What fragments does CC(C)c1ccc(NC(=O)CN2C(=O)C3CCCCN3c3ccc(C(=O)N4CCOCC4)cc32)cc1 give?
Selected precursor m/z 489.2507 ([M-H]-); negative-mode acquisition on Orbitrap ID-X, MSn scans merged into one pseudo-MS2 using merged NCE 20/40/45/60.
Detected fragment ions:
MZ 118.0663 INT 6 [C8H8N-]
MZ 134.0974 INT 100 [C9H12N-]
MZ 171.0563 INT 9
MZ 175.0508 INT 10 [C9H7N2O2-]
MZ 186.0923 INT 22 [C12H12NO-]
MZ 201.1034 INT 3 [C12H13N2O-]
MZ 213.1029 INT 4 [C13H13N2O-]
MZ 215.1193 INT 24 [C13H15N2O-]
MZ 240.0901 INT 6 [C14H12N2O2-]
MZ 241.0980 INT 32 [C14H13N2O2-]
MZ 258.0887 INT 3 [C13H12N3O3-]
MZ 259.1084 INT 21 [C14H15N2O3-]
MZ 284.1042 INT 35 [C15H14N3O3-]
MZ 285.0880 INT 40 [C15H13N2O4-]
MZ 312.1348 INT 35 [C17H18N3O3-]
MZ 314.1510 INT 42 [C17H20N3O3-]
MZ 326.1513 INT 13 [C18H20N3O3-]
MZ 336.1348 INT 8 [C19H18N3O3-]
MZ 354.1455 INT 94 [C19H20N3O4-]
MZ 489.2495 INT 57 [C28H33N4O4-]
